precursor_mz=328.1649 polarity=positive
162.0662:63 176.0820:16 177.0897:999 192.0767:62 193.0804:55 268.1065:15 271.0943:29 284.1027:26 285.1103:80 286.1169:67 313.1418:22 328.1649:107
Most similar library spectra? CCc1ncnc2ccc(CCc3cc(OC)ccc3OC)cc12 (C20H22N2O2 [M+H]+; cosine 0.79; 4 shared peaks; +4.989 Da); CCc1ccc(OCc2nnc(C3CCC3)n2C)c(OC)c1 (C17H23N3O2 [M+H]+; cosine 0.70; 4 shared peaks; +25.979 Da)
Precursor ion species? [M+H]+
Best-fit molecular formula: C18H21N3O3
Identify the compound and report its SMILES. CCCOc1cccc(Oc2cc3c(cc2N)n(C)c(=O)n3C)c1
Instrument: Orbitrap ID-X
Energy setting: 45% (normalized)
